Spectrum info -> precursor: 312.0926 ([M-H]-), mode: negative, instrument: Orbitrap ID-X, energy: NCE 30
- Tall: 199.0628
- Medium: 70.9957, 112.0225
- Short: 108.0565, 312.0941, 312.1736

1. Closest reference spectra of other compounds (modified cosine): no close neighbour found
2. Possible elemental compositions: C7H17ClFN9S (-0.5 ppm), C16H21Cl2NO (-0.5 ppm), C15H15N5OS (+0.5 ppm); 22 CHNOPSFCl formulas within 5 ppm
3. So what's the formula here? C15H15N5OS
4. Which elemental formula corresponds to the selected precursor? C15H14N5OS-
5. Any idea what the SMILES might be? Cc1nc(-c2cccc(NC(=O)c3sc(C)nc3C)c2)n[nH]1
